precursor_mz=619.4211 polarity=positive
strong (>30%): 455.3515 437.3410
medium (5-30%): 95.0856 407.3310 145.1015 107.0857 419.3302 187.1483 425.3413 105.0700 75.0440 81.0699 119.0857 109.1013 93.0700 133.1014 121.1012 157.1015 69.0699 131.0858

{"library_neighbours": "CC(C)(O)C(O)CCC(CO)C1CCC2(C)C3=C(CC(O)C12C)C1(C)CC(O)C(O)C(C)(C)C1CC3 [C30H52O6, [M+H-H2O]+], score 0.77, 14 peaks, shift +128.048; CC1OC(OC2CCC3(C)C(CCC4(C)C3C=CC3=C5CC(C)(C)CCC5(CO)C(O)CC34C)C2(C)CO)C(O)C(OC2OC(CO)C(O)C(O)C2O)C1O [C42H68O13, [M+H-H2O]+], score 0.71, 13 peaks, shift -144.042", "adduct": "[M+H]+", "formula": "C36H58O8", "fragments": "455.3515 C30H47O3+, 437.3410 C30H45O2+, 95.0856 C7H11+", "rdbe": "8", "class": "Prenol lipids", "np_class": "Terpenoids > Triterpenoids", "smiles": "CC1OC(OC2CCC3(C)C(CCC4(C)C3C=CC35OCC6(CCC(C)(C)CC63)C(O)CC45C)C2(C)CO)C(O)C(O)C1O", "main_genus": "Bupleurum", "instrument": "Orbitrap ID-X, MSn scans merged into one pseudo-MS2", "collision_energy": "merged NCE 15/20/40/60"}
